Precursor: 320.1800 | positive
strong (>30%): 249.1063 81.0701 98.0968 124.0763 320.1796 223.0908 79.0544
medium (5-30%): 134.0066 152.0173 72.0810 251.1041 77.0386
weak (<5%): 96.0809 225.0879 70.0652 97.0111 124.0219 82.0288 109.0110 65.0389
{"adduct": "[M+H]+", "formula": "C17H25N3OS", "precursor_ion": "C17H26N3OS+", "name": "N-[2-(pyrrolidin-1-yl)-2-(thiophen-3-yl)ethyl]-4-azaspiro[2.4]heptane-4-carboxamide", "smiles": "O=C(NCC(c1ccsc1)N1CCCC1)N1CCCC12CC2", "instrument": "Bruker timsTOF Pro 2", "collision_energy": "20/40/60 eV combined", "ccs": "176.5"}
